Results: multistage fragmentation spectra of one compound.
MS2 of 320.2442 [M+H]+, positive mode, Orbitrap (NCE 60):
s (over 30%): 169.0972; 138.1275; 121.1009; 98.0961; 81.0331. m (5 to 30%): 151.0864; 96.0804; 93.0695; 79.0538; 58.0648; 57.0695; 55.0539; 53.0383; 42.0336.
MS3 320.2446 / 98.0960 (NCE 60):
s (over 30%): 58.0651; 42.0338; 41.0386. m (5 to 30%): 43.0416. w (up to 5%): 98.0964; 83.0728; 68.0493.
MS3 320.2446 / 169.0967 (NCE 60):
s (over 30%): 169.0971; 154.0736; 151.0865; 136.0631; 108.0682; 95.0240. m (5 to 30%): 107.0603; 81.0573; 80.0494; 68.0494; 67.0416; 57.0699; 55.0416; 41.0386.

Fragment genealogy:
C17H30N5O+, minus C11H18N4O gives C6H12N+
{"formula": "C17H29N5O", "name": "3-tert-butyl-N'-(2,2,6,6-tetramethyl-4-piperidinylidene)-1H-pyrazole-5-carbohydrazide", "smiles": "CC1(C)CC(=NNC(=O)c2cc(C(C)(C)C)[nH]n2)CC(C)(C)N1"}
